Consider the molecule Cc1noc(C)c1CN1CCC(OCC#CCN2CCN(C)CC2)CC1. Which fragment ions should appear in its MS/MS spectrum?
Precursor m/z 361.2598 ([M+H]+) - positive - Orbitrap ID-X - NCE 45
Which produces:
MZ;intensity;Annotation
252.2068;196;C14H26N3O+
169.1334;146;C9H17N2O+
152.1067;206;C9H14NO+
113.1071;204;C6H13N2+
110.0598;999;C6H8NO+
84.0806;210;C5H10N+
82.0649;103;C5H8N+
68.0493;519;C4H6N+
